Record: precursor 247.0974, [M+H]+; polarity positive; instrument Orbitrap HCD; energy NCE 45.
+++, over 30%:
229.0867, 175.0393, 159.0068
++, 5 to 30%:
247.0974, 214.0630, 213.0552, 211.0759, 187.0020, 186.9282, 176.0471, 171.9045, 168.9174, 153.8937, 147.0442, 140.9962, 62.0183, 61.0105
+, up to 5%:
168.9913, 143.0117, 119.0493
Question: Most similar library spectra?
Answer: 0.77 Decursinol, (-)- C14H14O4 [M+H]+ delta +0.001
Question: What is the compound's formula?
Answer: C14H14O4
Question: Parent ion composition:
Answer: C14H15O4+
Question: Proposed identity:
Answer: Marmesin
Question: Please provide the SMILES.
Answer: c12ccc(=O)oc1cc1c(c2)CC(C(C)(C)O)O1
